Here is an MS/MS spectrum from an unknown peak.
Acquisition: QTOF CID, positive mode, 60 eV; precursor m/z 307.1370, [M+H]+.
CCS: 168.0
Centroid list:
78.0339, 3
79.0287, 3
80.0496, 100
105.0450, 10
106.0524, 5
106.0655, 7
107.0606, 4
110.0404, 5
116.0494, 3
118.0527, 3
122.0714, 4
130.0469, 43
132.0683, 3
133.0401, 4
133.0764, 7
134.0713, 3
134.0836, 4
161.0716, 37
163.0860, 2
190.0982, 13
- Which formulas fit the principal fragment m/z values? 190.0982 C10H12N3O+, 161.0716 C9H9N2O+, 130.0469 C6H6F2N+, 105.0450 C6H5N2+, 80.0496 C5H6N+
- Which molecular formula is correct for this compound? C15H16F2N4O
- 2D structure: O=C1CCCN1c1ccc(NCc2cccn2C(F)F)nc1
